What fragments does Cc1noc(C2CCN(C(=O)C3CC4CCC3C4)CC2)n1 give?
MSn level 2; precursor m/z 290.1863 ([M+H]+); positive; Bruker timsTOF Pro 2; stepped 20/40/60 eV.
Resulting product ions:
strong (>30%): 95.0862 168.1133 290.1867
medium (5-30%): 84.0815 93.0705 112.0759 123.0808
weak (<5%): 94.0651
